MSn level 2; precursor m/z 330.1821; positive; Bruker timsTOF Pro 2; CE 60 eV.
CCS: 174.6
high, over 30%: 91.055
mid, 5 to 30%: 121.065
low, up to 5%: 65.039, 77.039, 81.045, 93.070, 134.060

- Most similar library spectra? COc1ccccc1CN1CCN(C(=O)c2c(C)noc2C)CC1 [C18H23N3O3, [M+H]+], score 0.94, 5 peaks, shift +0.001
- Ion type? [M+H]+
- Which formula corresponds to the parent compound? C18H23N3O3
- Identify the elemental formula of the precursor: C18H24N3O3+
- Key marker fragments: 91.055 = benzyl/tropylium
- Annotated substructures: amide; methoxy; benzene ring; pyrazole
- Give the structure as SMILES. COc1ccccc1CN(C)C(=O)C1CCCOC1c1cn[nH]c1
